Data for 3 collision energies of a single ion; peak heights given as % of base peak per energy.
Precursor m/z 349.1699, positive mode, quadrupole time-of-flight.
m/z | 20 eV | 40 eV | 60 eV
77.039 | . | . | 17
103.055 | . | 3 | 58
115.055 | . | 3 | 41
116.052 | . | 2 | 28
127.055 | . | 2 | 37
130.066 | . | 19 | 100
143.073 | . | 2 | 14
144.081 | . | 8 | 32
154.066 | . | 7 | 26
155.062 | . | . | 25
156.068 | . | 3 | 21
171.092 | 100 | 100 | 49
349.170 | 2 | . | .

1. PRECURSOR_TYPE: [M+H]+
2. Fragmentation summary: 171.092 C11H11N2+; 156.068 C10H8N2+; 154.066 C11H8N+; 116.052 C5H10NS+; 77.039 C6H5+
3. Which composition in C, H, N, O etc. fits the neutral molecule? C17H24N4O2S
4. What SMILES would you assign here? Cn1cc(CN2CCC(NS(C)(=O)=O)CC2)c(-c2ccccc2)n1
